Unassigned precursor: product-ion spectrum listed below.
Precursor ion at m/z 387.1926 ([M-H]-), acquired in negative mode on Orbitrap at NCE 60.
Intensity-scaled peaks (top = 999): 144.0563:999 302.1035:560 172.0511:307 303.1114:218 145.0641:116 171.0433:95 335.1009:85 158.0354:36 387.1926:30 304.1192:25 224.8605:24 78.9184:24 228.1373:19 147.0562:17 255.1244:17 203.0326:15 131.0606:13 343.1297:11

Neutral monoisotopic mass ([M-H]-): 387.1926 + 1.0073 = 388.1999 Da
The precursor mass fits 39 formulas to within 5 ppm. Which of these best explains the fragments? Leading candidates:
C14H28N8O3S -1.6 ppm, 76%
C22H24N6O -3.3 ppm, 94%
C16H28F4N2O4 +3.5 ppm, 62%
C14H26ClFN10 -4.0 ppm, 86%
C14H25FN8O4 +4.1 ppm, 49%
C22H24N6O is favoured by the fragmentation data (-3.3 ppm; RDBE 14).
Diagnostic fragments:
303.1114 C17H13N5O-, loss of C5H10N
302.1035 C17H12N5O-, loss of C5H11N
172.0511 C9H6N3O-, loss of C13H17N3
145.0641 C8H7N3-, loss of C14H16N3O
144.0563 C8H6N3-, loss of C14H17N3O
Annotation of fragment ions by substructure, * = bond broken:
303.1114 *Cc1nc2ccc(NC(=O)c3ccc4c(cnn4C)c3)cc2[nH]1
302.1035 *Cc1nc2ccc(NC(=O)c3ccc4c(cnn4C)c3)cc2[nH]1
172.0511 *NC(=O)c1ccc2c(cnn2C)c1
145.0641 *Cc1nc2ccc(N*)cc2[nH]1
Result: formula C22H24N6O, SMILES CC1CCCN1Cc1nc2ccc(NC(=O)c3ccc4c(cnn4C)c3)cc2[nH]1
Predicted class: Benzimidazoles
